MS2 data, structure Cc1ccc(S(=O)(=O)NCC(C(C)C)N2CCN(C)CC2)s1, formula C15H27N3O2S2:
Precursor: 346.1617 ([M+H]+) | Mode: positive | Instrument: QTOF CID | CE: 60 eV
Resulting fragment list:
113.006:999 160.973:558[C5H5O2S2+] 97.011:501[C5H5S+] 85.011:452[C4H5S+] 101.108:234[C5H13N2+] 70.065:128[C4H8N+] 99.092:79[C5H11N2+] 162.970:76
